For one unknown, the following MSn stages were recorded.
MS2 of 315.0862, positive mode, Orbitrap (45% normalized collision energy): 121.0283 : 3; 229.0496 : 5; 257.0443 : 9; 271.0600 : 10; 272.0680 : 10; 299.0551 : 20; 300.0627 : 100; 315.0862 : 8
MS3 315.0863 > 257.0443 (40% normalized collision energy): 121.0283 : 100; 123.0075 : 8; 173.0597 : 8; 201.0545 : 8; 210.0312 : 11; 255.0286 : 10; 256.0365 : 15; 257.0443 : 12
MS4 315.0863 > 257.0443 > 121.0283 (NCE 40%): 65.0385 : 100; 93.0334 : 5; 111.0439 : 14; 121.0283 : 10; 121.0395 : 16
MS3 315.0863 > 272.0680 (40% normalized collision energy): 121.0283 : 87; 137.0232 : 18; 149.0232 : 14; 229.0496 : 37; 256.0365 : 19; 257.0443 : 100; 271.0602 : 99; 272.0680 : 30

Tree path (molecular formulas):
C17H15O6+ -(C3H6O)-> C14H9O5+
C17H15O6+ -(C2H3O)-> C15H12O5+
{"adduct": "[M+H]+", "formula": "C17H14O6", "class": "Phenylpropanoids and polyketides / Flavonoids", "name": "Kumatakenin", "smiles": "COc1cc(O)c2c(=O)c(OC)c(-c3ccc(O)cc3)oc2c1", "reported_from": "Glycyrrhiza glabra, Chiliadenus iphionoides, Glycyrrhiza aspera, Cistus laurifolius, among others"}
